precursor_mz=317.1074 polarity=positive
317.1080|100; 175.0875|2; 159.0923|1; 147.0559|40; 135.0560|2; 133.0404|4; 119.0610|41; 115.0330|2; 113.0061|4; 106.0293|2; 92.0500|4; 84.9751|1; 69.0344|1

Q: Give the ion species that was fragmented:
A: [M+H]+
Q: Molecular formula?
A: C15H16N4O2S
Q: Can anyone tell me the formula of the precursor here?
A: C15H17N4O2S+
Q: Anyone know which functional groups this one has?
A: amide, lactam, benzene ring
Q: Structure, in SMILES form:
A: CCc1nnsc1C(=O)N1CC(C)C(=O)Nc2ccccc21
Q: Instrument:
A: Bruker timsTOF Pro 2
Q: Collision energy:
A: stepped 20/40/60 eV
Q: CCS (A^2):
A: 171.6
